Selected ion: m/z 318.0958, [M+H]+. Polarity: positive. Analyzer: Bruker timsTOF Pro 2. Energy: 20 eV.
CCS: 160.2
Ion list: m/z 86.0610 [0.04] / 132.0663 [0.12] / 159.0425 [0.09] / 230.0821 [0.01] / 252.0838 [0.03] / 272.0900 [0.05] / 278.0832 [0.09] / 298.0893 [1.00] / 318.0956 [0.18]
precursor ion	C14H15F3NO4+
neutral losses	FH (hydrogen fluoride) to 298.0893; CH2O2 (formic acid (or H2O + CO)) to 272.0900
formula	C14H14F3NO4
smiles	O=C(O)C1CN(C(=O)Cc2ccccc2C(F)(F)F)CCO1
